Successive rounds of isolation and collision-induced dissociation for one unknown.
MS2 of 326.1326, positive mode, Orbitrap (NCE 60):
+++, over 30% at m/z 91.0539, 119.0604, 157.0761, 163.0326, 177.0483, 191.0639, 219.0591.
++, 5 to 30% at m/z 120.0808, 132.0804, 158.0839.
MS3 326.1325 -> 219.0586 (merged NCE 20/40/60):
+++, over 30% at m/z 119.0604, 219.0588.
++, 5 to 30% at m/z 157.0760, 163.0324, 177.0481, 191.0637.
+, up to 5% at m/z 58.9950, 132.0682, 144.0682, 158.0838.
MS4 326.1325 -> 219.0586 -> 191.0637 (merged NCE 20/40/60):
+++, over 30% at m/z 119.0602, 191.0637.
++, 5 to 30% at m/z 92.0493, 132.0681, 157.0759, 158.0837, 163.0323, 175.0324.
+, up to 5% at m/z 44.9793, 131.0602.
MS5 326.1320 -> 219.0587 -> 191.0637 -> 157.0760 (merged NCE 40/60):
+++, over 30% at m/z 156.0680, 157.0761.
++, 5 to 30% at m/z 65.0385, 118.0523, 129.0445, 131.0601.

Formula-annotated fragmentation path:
C18H20N3OS+ -(C7H9N)-> C11H11N2OS+ -(CO)-> C10H11N2S+ -(H2S)-> C10H9N2+
Q: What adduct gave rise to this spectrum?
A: [M+H]+
Q: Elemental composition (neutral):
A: C18H19N3OS
Q: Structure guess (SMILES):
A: CCn1c(SCC(=O)Nc2ccc(C)cc2)nc2ccccc21
